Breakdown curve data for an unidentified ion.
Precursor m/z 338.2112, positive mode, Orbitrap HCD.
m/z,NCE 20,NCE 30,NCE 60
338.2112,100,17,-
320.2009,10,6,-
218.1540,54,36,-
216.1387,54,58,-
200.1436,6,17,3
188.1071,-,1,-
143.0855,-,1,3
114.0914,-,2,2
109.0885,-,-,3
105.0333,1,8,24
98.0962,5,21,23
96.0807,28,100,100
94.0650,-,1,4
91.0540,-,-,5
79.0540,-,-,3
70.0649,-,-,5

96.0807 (C6H10N+) becomes the base peak at high energy, while 338.2112 (C22H28NO2+) holds that role at low energy.
Adduct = [M+H]+
Formula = C22H27NO2
Np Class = Alkaloids > Lysine alkaloids > Piperidine alkaloids
Smiles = CN1C(CC(=O)c2ccccc2)CCCC1CC(O)c1ccccc1
Name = lobeline
Main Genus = Lobelia
